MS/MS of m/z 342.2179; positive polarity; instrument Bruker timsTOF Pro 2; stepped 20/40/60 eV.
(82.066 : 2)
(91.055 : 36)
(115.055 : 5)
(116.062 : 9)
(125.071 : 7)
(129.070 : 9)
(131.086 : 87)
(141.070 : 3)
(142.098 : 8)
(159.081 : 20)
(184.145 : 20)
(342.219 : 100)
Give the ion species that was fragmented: [M+H]+
Candidate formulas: C20H27N3O2 (+0.9 ppm), C13H32N3O5P (+7.8 ppm), C16H33ClFNO3 (-7.8 ppm), C16H23N9 (+8.7 ppm); 28 CHNOPSFCl formulas within 10 ppm
Formula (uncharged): C20H27N3O2
Substructures: amide, urea, benzene ring, piperidine
Assigned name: (3aR,7aS)-5-[2-(1-methylcyclopropyl)benzoyl]-1-(propan-2-yl)-octahydro-1H-imidazo[4,5-c]pyridin-2-one
Identify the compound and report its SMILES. CC(C)N1C(=O)NC2CN(C(=O)c3ccccc3C3(C)CC3)CCC21
